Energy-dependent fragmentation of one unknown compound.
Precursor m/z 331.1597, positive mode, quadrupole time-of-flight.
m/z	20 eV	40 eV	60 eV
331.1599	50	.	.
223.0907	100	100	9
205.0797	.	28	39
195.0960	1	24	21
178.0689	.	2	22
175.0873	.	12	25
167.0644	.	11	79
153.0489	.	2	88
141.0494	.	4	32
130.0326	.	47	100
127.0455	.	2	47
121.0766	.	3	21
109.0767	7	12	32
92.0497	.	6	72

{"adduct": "[M+H]+", "fragments": "223.0907 C11H15N2OS+; 205.0797 C11H13N2S+; 195.0960 C10H15N2S+; 178.0689 C10H12NS+; 175.0873 C10H11N2O+; 167.0644 C8H11N2S+; 153.0489 C7H9N2S+; 141.0494 C6H9N2S+", "formula": "C17H22N4OS", "smiles": "Cc1cccnc1NC(=O)C1CCCN(c2nc(C)c(C)s2)C1", "name": "1-(4,5-dimethyl-1,3-thiazol-2-yl)-N-(3-methylpyridin-2-yl)piperidine-3-carboxamide"}
